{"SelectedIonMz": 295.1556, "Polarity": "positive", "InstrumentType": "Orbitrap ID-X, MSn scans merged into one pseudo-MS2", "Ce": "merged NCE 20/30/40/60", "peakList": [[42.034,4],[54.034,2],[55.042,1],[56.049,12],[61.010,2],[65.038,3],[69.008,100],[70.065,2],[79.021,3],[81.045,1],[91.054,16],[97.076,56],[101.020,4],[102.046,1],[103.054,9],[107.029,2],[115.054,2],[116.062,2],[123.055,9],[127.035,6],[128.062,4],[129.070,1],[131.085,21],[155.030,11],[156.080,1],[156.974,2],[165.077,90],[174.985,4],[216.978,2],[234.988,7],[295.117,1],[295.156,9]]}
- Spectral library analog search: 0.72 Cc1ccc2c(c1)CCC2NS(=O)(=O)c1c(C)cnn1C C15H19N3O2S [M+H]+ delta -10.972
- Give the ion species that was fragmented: [M+H]+
- Monoisotopic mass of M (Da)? 294.1481
- What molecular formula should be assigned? C17H18N4O
- The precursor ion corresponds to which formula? C17H19N4O+
- Label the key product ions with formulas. 165.077 C7H9N4O+, 131.085 C10H11+, 123.055 C6H7N2O+, 103.054 C8H7+, 97.076 C5H9N2+, 91.054 C7H7+, 69.008 C2HN2O+
- SMILES: Cc1cnn(C)c1-c1nc(C2(c3ccccc3)CCC2)no1
